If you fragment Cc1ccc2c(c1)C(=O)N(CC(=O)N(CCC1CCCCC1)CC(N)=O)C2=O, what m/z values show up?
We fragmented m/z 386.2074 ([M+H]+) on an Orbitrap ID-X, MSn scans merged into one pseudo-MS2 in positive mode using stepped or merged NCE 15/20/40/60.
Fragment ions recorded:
- 44.0494; 3
- 65.0385; 8
- 67.0541; 4
- 91.0541; 11
- 119.0491; 4
- 147.0440; 7
- 174.0550; 100
- 202.0499; 6
- 233.0922; 27
- 245.0922; 5
- 341.1858; 7
- 369.1805; 25
